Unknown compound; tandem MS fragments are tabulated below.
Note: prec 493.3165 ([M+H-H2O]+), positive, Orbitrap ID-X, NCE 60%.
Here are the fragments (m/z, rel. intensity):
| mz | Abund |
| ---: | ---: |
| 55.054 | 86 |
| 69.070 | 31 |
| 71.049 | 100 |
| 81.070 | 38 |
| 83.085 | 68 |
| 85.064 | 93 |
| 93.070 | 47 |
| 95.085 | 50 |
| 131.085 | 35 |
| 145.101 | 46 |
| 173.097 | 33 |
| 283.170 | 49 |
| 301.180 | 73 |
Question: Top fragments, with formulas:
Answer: 301.180 C19H25O3+; 283.170 C19H23O2+; 95.085 C7H11+; 93.070 C7H9+; 85.064 C5H9O+; 83.085 C6H11+; 71.049 C4H7O+; 55.054 C4H7+
Question: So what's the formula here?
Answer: C28H46O8
Question: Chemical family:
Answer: Bile acids, alcohols and derivatives
Question: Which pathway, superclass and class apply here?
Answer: Terpenoids; Steroids
Question: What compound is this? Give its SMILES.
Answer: CC(CC(O)C(C)(O)C1CCC2(O)C3=CC(=O)C4CC(O)C(O)CC4(C)C3CCC12C)C(C)(O)CO
